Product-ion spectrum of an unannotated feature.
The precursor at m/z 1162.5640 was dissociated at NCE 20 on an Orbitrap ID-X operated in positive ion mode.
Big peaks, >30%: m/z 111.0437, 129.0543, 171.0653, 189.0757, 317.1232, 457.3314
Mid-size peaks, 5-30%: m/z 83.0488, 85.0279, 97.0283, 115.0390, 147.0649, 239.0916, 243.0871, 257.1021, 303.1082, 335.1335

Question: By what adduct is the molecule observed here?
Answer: [M+NH4]+
Question: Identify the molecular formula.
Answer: C55H84O25
Question: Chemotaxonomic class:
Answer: Lipids and lipid-like molecules > Prenol lipids > Terpene glycosides
Question: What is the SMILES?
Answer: CC(=O)OC1C(C)OC(OC(=O)C23CCC(C)(C)CC2C2=CCC4C5(C)CC(O)C(OC6OC(C(=O)O)C(O)C(O)C6O)C(C)(C(=O)O)C5CCC4(C)C2(C)CC3)C(OC2OC(C)C(O)C(O)C2O)C1OC1OCC(O)(CO)C1O
